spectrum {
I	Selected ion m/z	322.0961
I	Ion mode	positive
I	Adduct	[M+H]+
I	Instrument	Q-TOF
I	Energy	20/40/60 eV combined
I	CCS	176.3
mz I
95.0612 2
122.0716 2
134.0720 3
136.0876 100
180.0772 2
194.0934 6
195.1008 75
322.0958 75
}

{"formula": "C15H16ClN3O3", "smiles": "COC(=O)C1CCc2nnc(COc3ccc(Cl)cc3)n2C1", "name": "methyl 3-[(4-chlorophenoxy)methyl]-5H,6H,7H,8H-[1,2,4]triazolo[4,3-a]pyridine-6-carboxylate"}
